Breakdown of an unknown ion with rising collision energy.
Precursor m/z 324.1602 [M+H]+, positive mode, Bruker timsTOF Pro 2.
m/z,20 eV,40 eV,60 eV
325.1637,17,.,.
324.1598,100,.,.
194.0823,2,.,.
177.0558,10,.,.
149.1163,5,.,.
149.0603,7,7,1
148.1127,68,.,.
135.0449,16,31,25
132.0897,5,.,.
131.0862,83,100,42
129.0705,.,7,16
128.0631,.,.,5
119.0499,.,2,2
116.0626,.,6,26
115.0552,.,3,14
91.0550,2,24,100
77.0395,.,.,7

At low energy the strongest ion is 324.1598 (C20H22NO3+), but at high energy 91.0550 (C7H7+) outgrows it.
Label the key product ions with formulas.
148.1127 C10H14N+; 135.0449 C8H7O2+; 131.0862 C10H11+; 129.0705 C10H9+; 116.0626 C9H8+; 115.0552 C9H7+; 91.0550 C7H7+
Molecular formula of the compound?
C20H21NO3
Resolved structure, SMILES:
O=C(CCc1cccc2c1OCO2)NCC1CCc2ccccc21
Proper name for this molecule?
3-(1,3-dioxaindan-4-yl)-N-[(2,3-dihydro-1H-inden-1-yl)methyl]propanamide
